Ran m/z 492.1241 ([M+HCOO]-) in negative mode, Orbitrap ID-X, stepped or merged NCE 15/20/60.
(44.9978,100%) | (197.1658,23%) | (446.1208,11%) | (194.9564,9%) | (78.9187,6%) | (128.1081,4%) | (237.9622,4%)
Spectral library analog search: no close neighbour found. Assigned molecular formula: C20H26BrN5O2. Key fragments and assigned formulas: 446.1208 C20H25BrN5O2-, 197.1658 C11H21N2O-, 128.1081 C7H14NO-, 78.9187 Br-. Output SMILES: CCCC(C)NC(=O)C1CCCN(C(=O)c2ccc(Br)cc2-n2cncn2)C1.
